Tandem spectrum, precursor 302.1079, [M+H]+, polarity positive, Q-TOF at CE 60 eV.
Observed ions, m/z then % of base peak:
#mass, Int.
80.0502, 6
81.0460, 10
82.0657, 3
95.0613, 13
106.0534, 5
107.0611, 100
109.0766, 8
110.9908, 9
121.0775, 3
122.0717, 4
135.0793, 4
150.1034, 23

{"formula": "C14H15N5OS", "smiles": "CC(c1nnc(-c2cccs2)o1)N1CCn2ccnc2C1"}
